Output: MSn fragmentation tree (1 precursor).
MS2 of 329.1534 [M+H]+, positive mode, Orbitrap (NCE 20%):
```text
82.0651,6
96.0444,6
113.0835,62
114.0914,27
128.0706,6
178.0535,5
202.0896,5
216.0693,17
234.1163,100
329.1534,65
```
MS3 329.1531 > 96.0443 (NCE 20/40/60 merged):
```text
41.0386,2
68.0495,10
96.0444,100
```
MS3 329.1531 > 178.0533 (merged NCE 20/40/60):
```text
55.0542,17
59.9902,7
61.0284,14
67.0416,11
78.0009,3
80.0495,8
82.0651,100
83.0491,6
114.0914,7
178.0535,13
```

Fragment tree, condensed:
C15H25N2O4S+ -(C10H19NO3S)-> C5H6NO+
C15H25N2O4S+ -(C9H13NO)-> C6H12NO3S+
- Identify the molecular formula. C15H24N2O4S
- Structure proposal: COC1CC(COc2cccnc2)N(S(=O)(=O)CC(C)C)C1
